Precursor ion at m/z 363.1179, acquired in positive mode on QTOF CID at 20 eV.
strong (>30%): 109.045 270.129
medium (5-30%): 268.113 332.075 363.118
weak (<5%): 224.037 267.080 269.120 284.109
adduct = [M+H]+
neutral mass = 362.1100
precursor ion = C18H20FN2O3S+
fragments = 332.075 C17H15FNO3S+, 224.037 C10H10NO3S+, 109.045 C7H6F+
neutral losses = CH5N (methylamine) to 332.075
diagnostic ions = 109.045 = fluorobenzyl
formula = C18H19FN2O3S
rdbe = 10
groups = lactam; sulfonamide; benzene ring; aryl fluoride
smiles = CN(Cc1ccccc1F)S(=O)(=O)c1ccc(N2CCCC2=O)cc1
name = N-[(2-fluorophenyl)methyl]-N-methyl-4-(2-oxopyrrolidin-1-yl)benzene-1-sulfonamide
